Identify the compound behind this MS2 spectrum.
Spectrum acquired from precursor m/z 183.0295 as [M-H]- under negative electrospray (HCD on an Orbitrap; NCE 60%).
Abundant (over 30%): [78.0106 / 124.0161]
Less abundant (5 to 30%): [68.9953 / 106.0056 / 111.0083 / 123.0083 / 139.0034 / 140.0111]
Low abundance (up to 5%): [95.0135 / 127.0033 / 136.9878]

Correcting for [M-H]-, the parent compound comes out at 183.0295 + 1.0073 = 184.0368 Da.
Candidate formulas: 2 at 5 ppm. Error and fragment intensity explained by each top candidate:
C6H10F2O2S -1.0 ppm, 64%
C8H8O5 -2.2 ppm, 90%
Of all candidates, C8H8O5 explains the product ions best (-2.2 ppm, RDBE 5).
Consistent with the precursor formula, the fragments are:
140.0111 C6H4O4-, loss of C2H3O
139.0034 C6H3O4-, loss of C2H4O
124.0161 C6H4O3-, loss of C2H3O2
106.0056 C6H2O2-, loss of C2H5O3
78.0106 C5H2O-, loss of C3H5O4
Substructure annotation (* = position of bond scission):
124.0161 *c1cc(O)c(O)c(O)c1
NP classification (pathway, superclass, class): Shikimates and Phenylpropanoids > Phenolic acids (C6-C1) > Simple phenolic acids
Spectrum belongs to Methyl gallate (C8H8O5); structure given as c1(O)c(O)cc(C(=O)OC)cc1O.
